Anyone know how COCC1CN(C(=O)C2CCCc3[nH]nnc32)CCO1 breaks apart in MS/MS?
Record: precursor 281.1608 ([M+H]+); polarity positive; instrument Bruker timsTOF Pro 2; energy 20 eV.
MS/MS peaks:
strong (>30%): 122.061 [C7H8NO+] 132.102 [C6H14NO2+] 253.155 281.161 [C13H21N4O3+]
medium (5-30%): 94.065 [C6H8N+] 100.076 [C5H10NO+] 102.055 [C4H8NO2+] 114.055 [C5H8NO2+] 116.071 [C5H10NO2+] 126.056 [C6H8NO2+] 130.087 [C6H12NO2+] 158.082 [C7H12NO3+] 165.103 166.088 [C9H12NO2+] 221.129 225.160 249.136 [C12H17N4O2+]
weak (<5%): 98.061 [C5H8NO+] 193.109 [C9H13N4O+] 195.114
CCS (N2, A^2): 162.4
